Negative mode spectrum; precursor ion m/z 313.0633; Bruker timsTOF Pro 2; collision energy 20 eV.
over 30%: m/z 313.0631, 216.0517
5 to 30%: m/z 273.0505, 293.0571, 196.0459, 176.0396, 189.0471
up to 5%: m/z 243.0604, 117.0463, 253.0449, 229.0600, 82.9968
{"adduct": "[M-H]-", "formula": "C14H13F3N2OS", "smiles": "O=C(NCC(F)(F)F)c1ccc(NCc2cccs2)cc1", "name": "4-{[(thiophen-2-yl)methyl]amino}-N-(2,2,2-trifluoroethyl)benzamide"}
